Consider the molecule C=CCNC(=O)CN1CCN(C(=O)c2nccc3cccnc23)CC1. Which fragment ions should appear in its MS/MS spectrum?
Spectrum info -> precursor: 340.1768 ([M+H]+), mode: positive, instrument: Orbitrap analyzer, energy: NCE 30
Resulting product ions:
DOMINANT (30-100%): 99.0917 131.0604 200.0821 255.1244 | INTERMEDIATE (5-30%): 97.0760 98.0839 147.0554 182.1290 186.0665 340.1772 | MINOR (0-5%): 70.0651 227.1296
